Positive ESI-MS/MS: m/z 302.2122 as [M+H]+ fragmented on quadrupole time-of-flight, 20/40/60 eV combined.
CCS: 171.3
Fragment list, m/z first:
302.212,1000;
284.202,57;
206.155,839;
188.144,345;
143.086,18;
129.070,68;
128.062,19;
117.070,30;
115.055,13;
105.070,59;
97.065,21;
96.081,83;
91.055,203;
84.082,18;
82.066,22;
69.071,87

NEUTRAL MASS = 301.2042
PRECURSOR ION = C19H28NO2+
FORMULA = C19H27NO2
GROUPS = amide, alcohol, benzene ring, piperidine
SMILES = O=C(C1CCCC1)N1CCCC(CO)(Cc2ccccc2)C1
